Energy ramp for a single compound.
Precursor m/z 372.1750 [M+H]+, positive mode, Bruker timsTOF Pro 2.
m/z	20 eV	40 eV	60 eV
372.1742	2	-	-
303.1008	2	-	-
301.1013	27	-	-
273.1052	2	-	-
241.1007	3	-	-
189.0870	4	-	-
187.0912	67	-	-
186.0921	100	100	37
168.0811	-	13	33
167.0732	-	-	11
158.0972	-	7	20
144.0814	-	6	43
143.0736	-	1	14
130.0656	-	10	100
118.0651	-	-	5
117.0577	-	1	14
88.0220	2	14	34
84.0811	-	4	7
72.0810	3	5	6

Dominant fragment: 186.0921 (C12H12NO+) at low energy, 130.0656 (C9H8N+) at high energy.
FRAGMENTS: 301.1013 C16H17N2O2S+; 187.0912 C8H15N2OS+; 186.0921 C12H12NO+; 168.0811 C12H10N+; 167.0732 C12H9N+; 158.0972 C11H12N+; 144.0814 C10H10N+; 143.0736 C10H9N+
FORMULA: C20H25N3O2S
SMILES: O=C(C1CSCN1C(=O)CCCc1c[nH]c2ccccc12)N1CCCC1
